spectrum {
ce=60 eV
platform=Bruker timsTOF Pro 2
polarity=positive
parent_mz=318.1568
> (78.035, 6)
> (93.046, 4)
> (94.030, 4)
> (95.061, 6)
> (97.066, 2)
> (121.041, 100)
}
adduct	[M+H]+
formula	C15H19N5O3
fragments	121.041 C6H5N2O+, 95.061 C5H7N2+, 94.030 C5H4NO+, 93.046 C5H5N2+, 78.035 C5H4N+
smiles	Cc1noc(C(NC(=O)Nc2cccnc2)C2CCOCC2)n1
name	1-[(3-methyl-1,2,4-oxadiazol-5-yl)(oxan-4-yl)methyl]-3-(pyridin-3-yl)urea
